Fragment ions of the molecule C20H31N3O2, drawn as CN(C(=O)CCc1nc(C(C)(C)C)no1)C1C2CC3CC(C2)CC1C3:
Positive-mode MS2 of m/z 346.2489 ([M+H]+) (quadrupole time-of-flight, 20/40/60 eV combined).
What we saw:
67.0540, 8; 77.0382, 6; 79.0539, 11; 81.0697, 5; 91.0542, 5; 93.0700, 20
107.0858, 12; 114.0553, 7; 135.1173, 100; 212.1399, 35; 346.2495, 48
CCS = 191.6
